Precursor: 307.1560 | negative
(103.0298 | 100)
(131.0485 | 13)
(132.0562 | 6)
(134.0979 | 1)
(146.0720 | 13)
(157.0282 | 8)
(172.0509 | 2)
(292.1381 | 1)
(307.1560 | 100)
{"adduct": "[M-H]-", "formula": "C18H20N4O", "smiles": "Cc1cc(C)c(NC(=O)CN(C)c2ccc(C#N)nc2)c(C)c1", "instrument": "Bruker timsTOF Pro 2", "collision_energy": "20/40/60 eV combined", "ccs": "190.3"}
